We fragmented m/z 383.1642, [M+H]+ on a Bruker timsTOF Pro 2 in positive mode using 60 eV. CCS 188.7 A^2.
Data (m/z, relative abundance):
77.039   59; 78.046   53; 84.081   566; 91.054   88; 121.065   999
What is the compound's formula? C18H26N2O5S. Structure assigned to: 2-(4-methoxyphenyl)-1-[3-(morpholine-4-sulfonyl)piperidin-1-yl]ethan-1-one. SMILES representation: COc1ccc(CC(=O)N2CCCC(S(=O)(=O)N3CCOCC3)C2)cc1.
